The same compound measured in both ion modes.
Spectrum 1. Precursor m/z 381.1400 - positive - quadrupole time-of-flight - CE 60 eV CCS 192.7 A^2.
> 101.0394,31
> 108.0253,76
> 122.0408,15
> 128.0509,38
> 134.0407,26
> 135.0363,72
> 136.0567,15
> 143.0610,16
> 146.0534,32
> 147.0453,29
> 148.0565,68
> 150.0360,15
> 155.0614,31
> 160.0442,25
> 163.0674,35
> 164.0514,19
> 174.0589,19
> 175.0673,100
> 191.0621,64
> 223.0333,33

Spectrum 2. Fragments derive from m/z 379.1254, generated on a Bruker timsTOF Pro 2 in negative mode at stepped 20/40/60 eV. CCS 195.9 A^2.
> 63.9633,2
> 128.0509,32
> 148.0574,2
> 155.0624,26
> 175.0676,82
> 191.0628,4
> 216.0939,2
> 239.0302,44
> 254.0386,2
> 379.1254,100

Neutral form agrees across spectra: 380.1327 from 381.1400 as [M+H]+; 380.1327 from 379.1254 as [M-H]-.
State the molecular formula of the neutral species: C17H21FN4O3S
Formula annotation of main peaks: from the [M-H]- precursor, 239.0302 C10H8FN2O2S-, 175.0676 C10H8FN2-
Can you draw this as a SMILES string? Cc1cnn(-c2ccc(S(=O)(=O)NC3CCN(C(C)C)C3=O)cc2F)c1
Identify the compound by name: 3-fluoro-4-(4-methyl-1H-pyrazol-1-yl)-N-[2-oxo-1-(propan-2-yl)pyrrolidin-3-yl]benzene-1-sulfonamide
